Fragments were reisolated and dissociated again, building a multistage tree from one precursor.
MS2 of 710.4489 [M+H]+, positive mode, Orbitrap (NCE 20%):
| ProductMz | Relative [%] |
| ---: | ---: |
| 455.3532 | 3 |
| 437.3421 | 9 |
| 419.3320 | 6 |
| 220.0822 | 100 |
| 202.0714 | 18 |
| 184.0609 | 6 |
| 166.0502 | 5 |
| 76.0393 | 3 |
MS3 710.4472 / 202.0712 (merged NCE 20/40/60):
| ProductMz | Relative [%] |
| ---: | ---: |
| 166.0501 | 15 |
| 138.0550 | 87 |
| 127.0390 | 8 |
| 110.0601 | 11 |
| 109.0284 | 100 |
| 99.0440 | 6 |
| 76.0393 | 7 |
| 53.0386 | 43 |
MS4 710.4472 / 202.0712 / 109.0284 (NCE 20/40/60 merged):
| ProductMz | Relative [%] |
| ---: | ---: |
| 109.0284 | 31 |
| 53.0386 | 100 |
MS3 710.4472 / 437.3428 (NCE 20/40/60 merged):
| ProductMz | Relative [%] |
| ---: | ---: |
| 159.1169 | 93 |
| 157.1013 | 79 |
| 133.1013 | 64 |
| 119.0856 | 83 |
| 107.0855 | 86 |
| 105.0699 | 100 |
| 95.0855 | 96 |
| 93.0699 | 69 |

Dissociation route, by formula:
C38H64NO11+, minus C30H52O6 gives C8H12NO5+, minus C2H7NO3 gives C6H5O2+
C38H64NO11+, minus C8H19NO9 gives C30H45O2+
{"formula": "C38H63NO11", "np_class": "Terpenoids; Triterpenoids", "name": "Fasciculic acid C", "smiles": "CC(O)(CC(=O)NCC(=O)O)CC(=O)OC1C(O)CC2(C)C3=C(CCC2C1(C)C)C1(C)CCC(C(CO)CCC(O)C(C)(C)O)C1(C)C(O)C3"}
